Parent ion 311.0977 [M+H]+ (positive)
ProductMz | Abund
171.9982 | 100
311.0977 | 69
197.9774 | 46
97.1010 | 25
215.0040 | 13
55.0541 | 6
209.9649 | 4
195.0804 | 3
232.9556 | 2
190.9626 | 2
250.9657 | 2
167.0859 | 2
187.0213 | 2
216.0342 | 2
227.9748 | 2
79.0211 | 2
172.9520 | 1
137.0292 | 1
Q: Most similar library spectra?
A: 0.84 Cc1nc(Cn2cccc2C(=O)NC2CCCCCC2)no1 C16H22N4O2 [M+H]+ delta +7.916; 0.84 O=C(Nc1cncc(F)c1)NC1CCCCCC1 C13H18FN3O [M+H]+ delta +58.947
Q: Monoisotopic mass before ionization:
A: 310.0907
Q: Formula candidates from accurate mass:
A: C14H19N2O2PS (-0.2 ppm), C15H19ClN2OS (-0.8 ppm), C8H18F4N4S2 (-1.5 ppm), C18H12F2N2O (-4.3 ppm), C10H13F3N4O4 (+4.9 ppm); 27 CHNOPSFCl formulas within 5 ppm
Q: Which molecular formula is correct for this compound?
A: C15H19ClN2OS
Q: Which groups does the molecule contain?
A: amide; thiophene; aryl chloride
Q: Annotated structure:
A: Cn1c(C(=O)NC2CCCCCC2)cc2sc(Cl)cc21
Q: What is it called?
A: 2-chloro-N-cycloheptyl-4-methyl-4H-thieno[3,2-b]pyrrole-5-carboxamide
Q: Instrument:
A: Orbitrap ID-X
Q: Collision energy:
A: NCE 20%
